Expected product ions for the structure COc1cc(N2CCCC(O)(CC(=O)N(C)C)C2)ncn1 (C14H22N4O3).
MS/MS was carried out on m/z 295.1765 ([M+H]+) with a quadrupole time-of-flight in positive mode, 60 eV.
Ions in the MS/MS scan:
72.0447 / 20.3 <C3H6NO+>
77.0384 / 20.6 <C6H5+>
79.0294 / 29.8 <C4H3N2+>
94.0653 / 19.1 <C6H8N+>
96.0810 / 60.9 <C6H10N+>
109.0396 / 36.7 <C5H5N2O+>
123.0551 / 23.3 <C6H7N2O+>
136.0509 / 100.0 <C6H6N3O+>
137.0584 / 49.1 <C8H9O2+>
138.0654 / 41.4 <C6H8N3O+>
149.0708 / 39.1 <C8H9N2O+>
150.0677 / 17.8 <C7H8N3O+>
164.0814 / 22.1 <C8H10N3O+>
193.0851 / 18.4
204.1131 / 23.0 <C11H14N3O+>
208.1081 / 64.3 <C10H14N3O2+>
Collision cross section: 164.6
